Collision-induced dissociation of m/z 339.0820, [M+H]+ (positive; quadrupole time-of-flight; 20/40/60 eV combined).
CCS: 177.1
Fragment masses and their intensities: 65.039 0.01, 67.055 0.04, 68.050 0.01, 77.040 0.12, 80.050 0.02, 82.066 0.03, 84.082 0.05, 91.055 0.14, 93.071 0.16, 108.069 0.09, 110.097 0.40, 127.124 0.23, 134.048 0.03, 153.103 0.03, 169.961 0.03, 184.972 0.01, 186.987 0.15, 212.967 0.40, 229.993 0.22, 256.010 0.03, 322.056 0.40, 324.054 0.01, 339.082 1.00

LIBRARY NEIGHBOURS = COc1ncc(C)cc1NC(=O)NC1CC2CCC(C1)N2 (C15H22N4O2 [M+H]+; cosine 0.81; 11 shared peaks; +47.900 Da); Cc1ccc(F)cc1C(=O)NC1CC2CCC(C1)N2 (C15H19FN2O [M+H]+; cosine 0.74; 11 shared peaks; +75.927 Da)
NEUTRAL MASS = 338.0742
FORMULA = C14H19BrN4O
DIAGNOSTIC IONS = 84.082 = tetrahydropyridinium (piperidine type)
SMILES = Cc1ncc(Br)cc1NC(=O)NC1CC2CCC(C1)N2
